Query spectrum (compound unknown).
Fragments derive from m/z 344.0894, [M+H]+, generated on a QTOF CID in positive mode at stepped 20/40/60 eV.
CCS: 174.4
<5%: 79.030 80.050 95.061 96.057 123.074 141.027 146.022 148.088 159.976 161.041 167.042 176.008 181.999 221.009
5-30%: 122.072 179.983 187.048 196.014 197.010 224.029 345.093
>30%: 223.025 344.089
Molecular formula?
C14H13ClF3N5
Elucidated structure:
FC(F)(F)c1cnc(N2CCN(c3ncccn3)CC2)c(Cl)c1
